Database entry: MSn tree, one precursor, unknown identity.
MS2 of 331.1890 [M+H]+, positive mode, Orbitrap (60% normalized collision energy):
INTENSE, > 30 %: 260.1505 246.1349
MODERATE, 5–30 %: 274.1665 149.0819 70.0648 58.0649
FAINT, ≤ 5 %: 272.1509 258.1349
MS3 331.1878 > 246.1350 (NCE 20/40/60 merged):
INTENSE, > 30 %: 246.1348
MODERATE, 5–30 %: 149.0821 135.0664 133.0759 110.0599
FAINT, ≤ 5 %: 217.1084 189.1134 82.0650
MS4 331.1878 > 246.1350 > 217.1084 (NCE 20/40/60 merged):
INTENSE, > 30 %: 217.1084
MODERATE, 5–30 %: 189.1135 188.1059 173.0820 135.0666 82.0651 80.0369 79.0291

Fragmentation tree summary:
C16H23N6O2+ -(C4H7NO)-> C12H16N5O+ -(CH3N)-> C11H13N4O+
Composition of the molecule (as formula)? C16H22N6O2. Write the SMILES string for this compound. CN1CCN(c2cc(N3CCC4(CNC(=O)C4)C3)ncn2)CC1=O.
